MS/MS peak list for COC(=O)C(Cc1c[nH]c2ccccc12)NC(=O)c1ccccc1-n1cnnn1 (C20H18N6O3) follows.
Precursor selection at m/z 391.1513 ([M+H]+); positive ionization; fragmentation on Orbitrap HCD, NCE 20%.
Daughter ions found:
130.065: 12.3 "C9H8N+"
145.039: 50.4
160.075: 65.6 "C10H10NO+"
162.066: 38.8
166.086: 18.2 "C9H12NO2+"
167.089: 11.4
170.060: 12.7 "C11H8NO+"
202.086: 100.0 "C12H12NO2+"
